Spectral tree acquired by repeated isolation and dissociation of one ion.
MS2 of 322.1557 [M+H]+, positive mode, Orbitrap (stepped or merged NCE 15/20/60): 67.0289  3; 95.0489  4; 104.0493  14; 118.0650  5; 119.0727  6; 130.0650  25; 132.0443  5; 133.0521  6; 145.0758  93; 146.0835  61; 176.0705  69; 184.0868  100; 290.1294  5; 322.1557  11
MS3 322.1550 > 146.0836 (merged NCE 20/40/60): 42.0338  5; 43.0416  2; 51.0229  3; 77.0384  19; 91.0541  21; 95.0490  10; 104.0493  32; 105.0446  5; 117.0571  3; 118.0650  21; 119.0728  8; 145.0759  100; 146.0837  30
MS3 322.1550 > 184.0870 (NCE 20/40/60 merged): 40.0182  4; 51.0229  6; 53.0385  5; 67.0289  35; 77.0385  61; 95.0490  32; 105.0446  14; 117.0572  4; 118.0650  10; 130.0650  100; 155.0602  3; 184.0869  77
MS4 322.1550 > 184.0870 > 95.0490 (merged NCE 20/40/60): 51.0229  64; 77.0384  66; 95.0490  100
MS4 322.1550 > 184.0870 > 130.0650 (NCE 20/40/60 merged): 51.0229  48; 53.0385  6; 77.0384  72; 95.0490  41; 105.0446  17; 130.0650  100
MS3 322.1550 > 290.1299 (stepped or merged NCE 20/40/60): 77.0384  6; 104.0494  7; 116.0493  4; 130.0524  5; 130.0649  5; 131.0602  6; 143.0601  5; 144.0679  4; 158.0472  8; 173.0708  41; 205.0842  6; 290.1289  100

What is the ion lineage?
C19H20N3O2+ -(C10H10NO2)-> C9H10N2+
C19H20N3O2+ -(C8H10O2)-> C11H10N3+ -(C2H2N2)-> C9H8N+
C19H20N3O2+ -(CH4O)-> C18H16N3O+
Formula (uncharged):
C19H19N3O2
Assigned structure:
c1c(C(C#N)N2CCC(c3ccccc3)=N2)ccc(OC)c1OC
